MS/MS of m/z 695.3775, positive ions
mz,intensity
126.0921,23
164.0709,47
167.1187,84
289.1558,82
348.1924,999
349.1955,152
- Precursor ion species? [2M+H]+
- Proposed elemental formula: C18H25N3O4
- Report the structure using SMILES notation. c1(C(C)C)cc(C(=O)N2CC3COCCC3(C(=O)NC)C2)cc(O)n1
- MS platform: Bruker timsTOF Pro 2
- Energy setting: stepped 20/40/60 eV
- CCS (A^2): 265.7
